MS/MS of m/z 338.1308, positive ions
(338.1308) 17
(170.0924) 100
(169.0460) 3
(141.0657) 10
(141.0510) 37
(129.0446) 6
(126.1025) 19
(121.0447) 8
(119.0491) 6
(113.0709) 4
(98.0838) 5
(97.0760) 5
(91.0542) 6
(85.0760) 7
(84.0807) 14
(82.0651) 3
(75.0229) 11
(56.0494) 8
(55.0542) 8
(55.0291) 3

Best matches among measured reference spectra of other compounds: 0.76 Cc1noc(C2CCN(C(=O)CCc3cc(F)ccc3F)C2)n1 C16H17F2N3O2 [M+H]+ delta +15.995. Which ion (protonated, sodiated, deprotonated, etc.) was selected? [M+H]+. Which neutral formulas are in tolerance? C16H17F2N3O3 (-0.8 ppm), C17H21FNO3P (-2.3 ppm), C9H17F2N9OS (-2.8 ppm), C16H20ClF4N (+4.4 ppm); 31 CHNOPSFCl formulas within 5 ppm. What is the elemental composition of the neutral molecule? C16H17F2N3O3. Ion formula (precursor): C16H18F2N3O3+. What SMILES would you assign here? O=C(CCc1cccc(F)c1F)N1CCCC(c2n[nH]c(=O)o2)C1. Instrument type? Orbitrap ID-X, MSn scans merged into one pseudo-MS2. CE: merged NCE 20/30/40/60.
